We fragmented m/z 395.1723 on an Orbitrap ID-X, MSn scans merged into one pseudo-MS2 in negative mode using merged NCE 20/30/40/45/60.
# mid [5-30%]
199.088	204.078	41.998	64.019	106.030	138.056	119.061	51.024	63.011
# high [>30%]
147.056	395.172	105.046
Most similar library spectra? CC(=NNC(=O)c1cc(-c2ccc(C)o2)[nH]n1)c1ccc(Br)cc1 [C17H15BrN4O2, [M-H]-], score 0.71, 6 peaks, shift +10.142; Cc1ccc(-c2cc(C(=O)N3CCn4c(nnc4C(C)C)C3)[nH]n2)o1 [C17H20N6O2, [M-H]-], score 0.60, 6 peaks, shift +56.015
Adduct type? [M-H]-
Provide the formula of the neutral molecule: C21H24N4O4
The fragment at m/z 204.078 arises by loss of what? C11H13NO2
Any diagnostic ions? 41.998 = cyanate
Substructure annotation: amide, pyrrolidine, furan, pyrazole
What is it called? N-[1-(2,5-dimethylfuran-3-carbonyl)pyrrolidin-3-yl]-N-methyl-3-(5-methylfuran-2-yl)-1H-pyrazole-5-carboxamide
Top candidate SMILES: CN(C(=O)c1cc(-c2ccc(C)o2)n[nH]1)C1CCN(C(=O)c2cc(C)oc2C)C1
